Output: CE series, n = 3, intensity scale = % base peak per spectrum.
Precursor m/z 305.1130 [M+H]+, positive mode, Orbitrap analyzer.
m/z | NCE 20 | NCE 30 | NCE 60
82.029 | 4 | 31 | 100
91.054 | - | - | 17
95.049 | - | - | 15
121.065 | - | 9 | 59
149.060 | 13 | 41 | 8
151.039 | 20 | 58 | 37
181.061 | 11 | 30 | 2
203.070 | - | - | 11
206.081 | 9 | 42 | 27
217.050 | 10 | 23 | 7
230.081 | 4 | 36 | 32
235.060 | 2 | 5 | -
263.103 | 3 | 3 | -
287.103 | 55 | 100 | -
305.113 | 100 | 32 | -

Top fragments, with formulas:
287.103 C15H15N2O4+; 151.039 C8H7O3+; 149.060 C9H9O2+; 121.065 C8H9O+; 95.049 C6H7O+; 91.054 C7H7+
Formula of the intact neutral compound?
C15H16N2O5
Record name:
6-(2-acetyl-5-methoxyphenoxy)-1,3-dimethyl-2,4(1H,3H)-pyrimidinedione
Putative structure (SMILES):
COc1ccc(C(C)=O)c(Oc2cc(=O)n(C)c(=O)n2C)c1
